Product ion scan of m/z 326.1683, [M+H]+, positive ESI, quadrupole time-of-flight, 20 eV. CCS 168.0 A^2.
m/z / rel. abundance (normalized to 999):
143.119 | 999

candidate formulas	C14H26F2NO3P (-2.5 ppm), C16H21F2N3O2 (+2.6 ppm), C15H23N3O5 (-8.4 ppm), C14H29FNO2PS (-9.4 ppm); 30 CHNOPSFCl formulas within 10 ppm
formula	C16H21F2N3O2
groups	tertiary amine, urea, benzene ring, piperazine, morpholine, aryl fluoride
smiles	C12COCCN1CCN(C(=O)NCCc1cc(F)ccc1F)C2
